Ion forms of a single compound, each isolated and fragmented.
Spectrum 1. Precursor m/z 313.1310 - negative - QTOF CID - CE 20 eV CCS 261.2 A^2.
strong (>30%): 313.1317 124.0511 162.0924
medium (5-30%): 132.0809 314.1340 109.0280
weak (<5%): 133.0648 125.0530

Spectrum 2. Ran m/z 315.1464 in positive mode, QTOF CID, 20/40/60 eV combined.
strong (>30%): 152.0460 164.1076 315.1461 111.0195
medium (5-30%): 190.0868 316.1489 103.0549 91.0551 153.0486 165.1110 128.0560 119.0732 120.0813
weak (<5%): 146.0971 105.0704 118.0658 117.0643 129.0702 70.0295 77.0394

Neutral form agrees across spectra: 314.1383 from 313.1310 as [M-H]-; 314.1391 from 315.1464 as [M+H]+.
formula	C16H18N4O3
fragments	from the [M+H]+ precursor, 190.0868 C11H12NO2+; 164.1076 C10H14NO+; 152.0460 C6H6N3O2+; 103.0549 C8H7+; 91.0551 C7H7+
smiles	COc1cc(NC(=O)N2CCOC(c3ccccc3)C2)ncn1
